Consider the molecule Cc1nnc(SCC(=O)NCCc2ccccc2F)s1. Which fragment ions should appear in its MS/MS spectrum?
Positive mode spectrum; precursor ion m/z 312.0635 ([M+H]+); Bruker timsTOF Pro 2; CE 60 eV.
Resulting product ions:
m/z 69.045/0.148 77.039/0.409 91.054/0.033 97.040/0.035 97.045/0.030 99.002/0.026 101.017/0.175 101.039/0.025 102.046/0.036 103.055/1.000 109.045/0.050 115.054/0.027 118.066/0.037 121.045/0.038 123.061/0.423 133.045/0.027 138.072/0.038.
